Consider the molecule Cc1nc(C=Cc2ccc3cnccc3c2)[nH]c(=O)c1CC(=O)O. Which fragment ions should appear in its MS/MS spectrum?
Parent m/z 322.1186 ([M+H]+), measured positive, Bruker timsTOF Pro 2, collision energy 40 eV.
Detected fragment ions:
peak|peak_mz|Relative (%)
1|98.0605|28
2|154.0656|19
3|181.0764|100
4|222.0667|14
5|233.1065|25
6|235.0992|17
7|276.1136|52
8|278.1291|94
